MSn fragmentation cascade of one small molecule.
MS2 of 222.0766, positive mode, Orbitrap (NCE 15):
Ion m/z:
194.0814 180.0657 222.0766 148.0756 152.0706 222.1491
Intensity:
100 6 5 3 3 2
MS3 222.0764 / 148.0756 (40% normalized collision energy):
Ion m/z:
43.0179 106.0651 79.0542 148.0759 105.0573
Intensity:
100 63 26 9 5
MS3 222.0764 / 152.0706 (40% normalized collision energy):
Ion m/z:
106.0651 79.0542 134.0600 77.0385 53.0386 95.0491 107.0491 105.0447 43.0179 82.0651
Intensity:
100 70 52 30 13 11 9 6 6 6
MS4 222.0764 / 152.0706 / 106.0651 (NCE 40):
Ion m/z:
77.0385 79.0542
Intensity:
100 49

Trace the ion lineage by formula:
C11H12NO4+, minus C2H2O3 gives C9H10NO+
C11H12NO4+, minus C3H2O2 gives C8H10NO2+, minus CH2O2 gives C7H8N+
ADDUCT: [M+H-H2O]+
FORMULA: C11H13NO5
SMILES: [nH]1cc(CCC(=O)O)c(CC(=O)O)c1C(C)=O
